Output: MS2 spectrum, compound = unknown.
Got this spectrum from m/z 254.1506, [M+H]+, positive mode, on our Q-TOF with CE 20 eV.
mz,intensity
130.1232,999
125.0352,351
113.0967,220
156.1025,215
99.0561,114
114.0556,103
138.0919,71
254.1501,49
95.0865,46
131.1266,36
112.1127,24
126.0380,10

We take [M+H]+, so the intact neutral weighs 254.1506 - 1.0073 = 253.1433 Da.
We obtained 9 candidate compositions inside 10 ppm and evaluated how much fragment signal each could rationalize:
C9H20FN3O4 -1.8 ppm, 57%
C12H19N3O3 +2.7 ppm, 96%
C10H24NO4P -3.8 ppm, 57%
C11H24ClNO3 -4.5 ppm, 46%
C7H20ClN7O +6.1 ppm, 73%
Peak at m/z 114.0556: consistent with C5H8NO2+ from C12H19N3O3, impossible for C7H20ClN7O.
Assigned: C12H19N3O3; ppm error +2.7; rings + double bonds 5.
The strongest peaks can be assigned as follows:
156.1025 C8H14NO2+, loss of C4H6N2O
130.1232 C7H16NO+, loss of C5H4N2O2
125.0352 C5H5N2O2+, loss of C7H15NO
113.0967 C7H13O+, loss of C5H7N3O2
99.0561 C4H7N2O+, loss of C8H13NO2
Matched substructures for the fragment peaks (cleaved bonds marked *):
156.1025 *C(=O)N1CCCC1CCCO
130.1232 *N1CCCC1CCCO
125.0352 *C(=O)Nc1cc(C)on1
113.0967 *CCCC(*)CCCO
This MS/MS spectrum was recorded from o1nc(NC(=O)N2CCCC2CCCO)cc1C, which has the formula C12H19N3O3.
A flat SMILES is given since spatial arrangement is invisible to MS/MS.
